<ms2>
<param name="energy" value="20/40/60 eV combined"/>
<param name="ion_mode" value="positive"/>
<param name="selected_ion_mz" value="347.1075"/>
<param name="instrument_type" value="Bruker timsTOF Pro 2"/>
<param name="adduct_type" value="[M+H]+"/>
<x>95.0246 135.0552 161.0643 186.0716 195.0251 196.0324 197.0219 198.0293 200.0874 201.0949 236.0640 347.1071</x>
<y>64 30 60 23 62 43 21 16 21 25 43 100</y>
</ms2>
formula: C17H16ClFN4O
precursor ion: C17H17ClFN4O+
fragments: 196.0324 C10H8ClFN+; 161.0643 C10H8FN+; 135.0552 C7H7N2O+; 95.0246 C4H3N2O+
smiles: C(Cc1c[nH]c2c(F)cc(Cl)cc12)NC(=O)c1ccnn1C1CC1
